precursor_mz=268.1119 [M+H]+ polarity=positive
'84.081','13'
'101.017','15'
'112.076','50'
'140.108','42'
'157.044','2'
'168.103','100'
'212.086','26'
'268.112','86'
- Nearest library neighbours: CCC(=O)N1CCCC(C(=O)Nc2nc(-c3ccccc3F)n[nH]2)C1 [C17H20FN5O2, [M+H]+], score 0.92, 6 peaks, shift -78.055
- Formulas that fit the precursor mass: C12H17N3O2S (+1.8 ppm), C7H12F3N7O (-3.4 ppm), C11H22ClNO2S (-5.1 ppm), C8H17N3O7 (-7.6 ppm), C13H18NO3P (+8.2 ppm); 19 CHNOPSFCl formulas within 10 ppm
- What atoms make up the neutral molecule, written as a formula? C12H17N3O2S
- Annotate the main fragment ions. 212.086 C9H14N3OS+, 168.103 C9H14NO2+, 140.108 C8H14NO+, 112.076 C6H10NO+, 101.017 C3H5N2S+
- SMILES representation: CCC(=O)N1CCCC(C(=O)Nc2nccs2)C1
- Which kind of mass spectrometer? Bruker timsTOF Pro 2
- CE: 20 eV
- CCS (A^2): 154.8
